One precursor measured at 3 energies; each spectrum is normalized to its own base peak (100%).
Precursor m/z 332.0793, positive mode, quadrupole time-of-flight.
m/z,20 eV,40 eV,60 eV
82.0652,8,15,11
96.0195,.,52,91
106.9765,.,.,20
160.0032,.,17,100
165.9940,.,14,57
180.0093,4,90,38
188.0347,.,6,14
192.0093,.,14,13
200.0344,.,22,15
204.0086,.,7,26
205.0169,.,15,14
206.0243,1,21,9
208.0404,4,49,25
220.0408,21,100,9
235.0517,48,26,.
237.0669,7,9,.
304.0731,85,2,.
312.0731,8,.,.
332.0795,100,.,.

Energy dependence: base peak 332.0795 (C12H13F3N5OS+) at low CE -> 160.0032 (C6H4F2NS+) at high CE.
- Which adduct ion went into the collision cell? [M+H]+
- Annotated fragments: 235.0517 C9H10F3N2S+, 220.0408 C9H9F3NS+, 208.0404 C8H9F3NS+, 206.0243 C8H7F3NS+, 205.0169 C8H5N4OS+, 204.0086 C8H5F3NS+, 200.0344 C9H8F2NS+, 192.0093 C7H5F3NS+
- What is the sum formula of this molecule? C12H12F3N5OS
- What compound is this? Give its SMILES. O=C(c1c[nH]nn1)N1CCCC(c2nc(C(F)(F)F)cs2)C1
